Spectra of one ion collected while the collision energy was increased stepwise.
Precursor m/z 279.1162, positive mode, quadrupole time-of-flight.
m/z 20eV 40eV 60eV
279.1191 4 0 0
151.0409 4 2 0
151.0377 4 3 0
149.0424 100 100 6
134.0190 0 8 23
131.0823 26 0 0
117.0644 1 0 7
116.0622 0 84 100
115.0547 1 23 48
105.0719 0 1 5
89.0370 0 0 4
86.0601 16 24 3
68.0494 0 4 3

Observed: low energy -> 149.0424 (C9H9S+) base peak; high energy -> 116.0622 (C9H8+) base peak.
{"adduct": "[M+H]+", "fragments": "149.0424 C9H9S+, 134.0190 C8H6S+, 131.0823 C5H11N2O2+, 116.0622 C9H8+, 115.0547 C9H7+, 86.0601 C4H8NO+", "formula": "C14H18N2O2S", "smiles": "O=C(NC1CCSc2ccccc21)C1CC(O)CN1"}
